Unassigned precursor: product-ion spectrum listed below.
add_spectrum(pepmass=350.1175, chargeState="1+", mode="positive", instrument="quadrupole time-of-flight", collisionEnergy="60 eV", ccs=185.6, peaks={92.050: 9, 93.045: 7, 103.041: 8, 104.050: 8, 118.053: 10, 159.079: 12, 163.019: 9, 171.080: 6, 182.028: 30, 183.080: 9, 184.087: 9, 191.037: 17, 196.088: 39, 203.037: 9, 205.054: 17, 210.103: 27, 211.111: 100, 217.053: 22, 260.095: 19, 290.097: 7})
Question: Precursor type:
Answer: [M+H]+
Question: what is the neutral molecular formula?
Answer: C16H19N3O4S
Question: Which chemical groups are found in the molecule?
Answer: ester, sulfone, methoxy, benzene ring
Question: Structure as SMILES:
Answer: COC(=O)C1CCc2nnc(-c3cccc(S(C)(=O)=O)c3)n2CC1
